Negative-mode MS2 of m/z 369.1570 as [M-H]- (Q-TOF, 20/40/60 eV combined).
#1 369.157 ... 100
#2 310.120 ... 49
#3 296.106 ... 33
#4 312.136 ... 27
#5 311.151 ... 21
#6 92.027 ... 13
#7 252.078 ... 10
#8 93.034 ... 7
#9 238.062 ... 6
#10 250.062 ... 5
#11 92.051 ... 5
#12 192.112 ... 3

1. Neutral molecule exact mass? 370.1641
2. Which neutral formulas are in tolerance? C19H22N4O4 (+0.5 ppm), C13H28Cl2N6O2 (-2.2 ppm), C19H27FO4S (+7.7 ppm), C15H26N6OS2 (+9.0 ppm); 77 CHNOPSFCl formulas within 10 ppm
3. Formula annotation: C19H22N4O4
4. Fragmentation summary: 312.136 C17H18N3O3-, 311.151 C17H19N4O2-, 310.120 C17H16N3O3-, 296.106 C16H14N3O3-, 252.078 C14H10N3O2-, 250.062 C14H8N3O2-, 238.062 C13H8N3O2-, 93.034 C6H5O-
5. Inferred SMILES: Cc1nc(N2CCOCC2)ccc1NC(=O)c1ccc(OCC(N)=O)cc1
